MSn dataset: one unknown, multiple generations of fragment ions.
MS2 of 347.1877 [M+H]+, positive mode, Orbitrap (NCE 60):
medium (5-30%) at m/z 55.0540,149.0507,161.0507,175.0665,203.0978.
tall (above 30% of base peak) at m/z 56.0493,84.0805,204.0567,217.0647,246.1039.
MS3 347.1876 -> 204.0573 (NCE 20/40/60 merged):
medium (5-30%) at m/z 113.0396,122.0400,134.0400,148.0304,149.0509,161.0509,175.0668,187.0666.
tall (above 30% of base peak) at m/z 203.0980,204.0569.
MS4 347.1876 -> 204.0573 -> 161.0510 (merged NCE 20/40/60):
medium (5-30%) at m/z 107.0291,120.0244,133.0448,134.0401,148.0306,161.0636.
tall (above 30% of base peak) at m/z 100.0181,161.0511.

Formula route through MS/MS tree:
C18H24FN4O2+ -(C8H17NO)-> C10H7FN3O+ -(CHNO)-> C9H6FN2+
Question: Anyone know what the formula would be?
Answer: C18H23FN4O2
Question: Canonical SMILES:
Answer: CCCc1c(NC(=O)N2CCC(O)CC2)cnn1-c1cccc(F)c1
